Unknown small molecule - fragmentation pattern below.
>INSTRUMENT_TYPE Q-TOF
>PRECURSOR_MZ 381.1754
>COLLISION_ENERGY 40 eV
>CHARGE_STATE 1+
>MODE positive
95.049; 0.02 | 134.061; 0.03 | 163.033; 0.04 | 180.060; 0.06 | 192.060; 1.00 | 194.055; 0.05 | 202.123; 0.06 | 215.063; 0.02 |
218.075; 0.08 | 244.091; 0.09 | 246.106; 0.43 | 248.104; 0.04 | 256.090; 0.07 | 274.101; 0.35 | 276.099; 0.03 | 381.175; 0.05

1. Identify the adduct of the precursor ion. [M+H]+
2. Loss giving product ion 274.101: C7H9N
3. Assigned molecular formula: C21H24N4OS
4. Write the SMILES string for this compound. n1cnc(N2CCC(C(=O)N(C)c3ccccc3)CC2)c2c(C)c(C)sc12
